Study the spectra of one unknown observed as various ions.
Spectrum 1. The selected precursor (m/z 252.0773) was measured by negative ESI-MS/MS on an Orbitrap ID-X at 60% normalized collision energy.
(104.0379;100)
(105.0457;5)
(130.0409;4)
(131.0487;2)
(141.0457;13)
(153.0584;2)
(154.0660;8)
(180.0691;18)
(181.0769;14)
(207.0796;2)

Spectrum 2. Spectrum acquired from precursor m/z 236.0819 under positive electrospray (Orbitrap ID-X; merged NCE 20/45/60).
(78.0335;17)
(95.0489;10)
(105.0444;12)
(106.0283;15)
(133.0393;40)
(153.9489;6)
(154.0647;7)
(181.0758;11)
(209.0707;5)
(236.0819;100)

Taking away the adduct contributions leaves 253.0846 from 252.0773 as [M-H]-, 253.0852 from 236.0819 as [M+H-H2O]+.
Question: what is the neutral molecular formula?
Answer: C14H11N3O2
Question: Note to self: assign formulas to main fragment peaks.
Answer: from the [M-H]- precursor, 141.0457 C9H5N2-, 130.0409 C7H4N3-
Question: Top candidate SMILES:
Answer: O=C(O)c1c[nH]cc1-c1cnn(-c2ccccc2)c1
Question: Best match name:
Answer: 4-(1-phenyl-1H-pyrazol-4-yl)-1H-pyrrole-3-carboxylic acid
